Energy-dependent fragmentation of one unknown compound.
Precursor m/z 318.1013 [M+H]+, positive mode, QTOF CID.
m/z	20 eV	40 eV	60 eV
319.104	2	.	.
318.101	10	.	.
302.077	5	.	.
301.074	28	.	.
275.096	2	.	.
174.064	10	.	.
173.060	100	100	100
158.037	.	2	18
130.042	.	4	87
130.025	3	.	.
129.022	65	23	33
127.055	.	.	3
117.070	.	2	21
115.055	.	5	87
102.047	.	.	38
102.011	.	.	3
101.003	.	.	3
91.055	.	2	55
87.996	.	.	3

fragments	301.074 C16H14ClN2O2+; 173.060 C11H9O2+; 129.022 C5H6ClN2+; 117.070 C9H9+; 115.055 C9H7+; 102.047 C8H6+; 91.055 C7H7+
formula	C16H16ClN3O2
smiles	CCc1ccc2occ(C(=O)NCc3nn(C)cc3Cl)c2c1
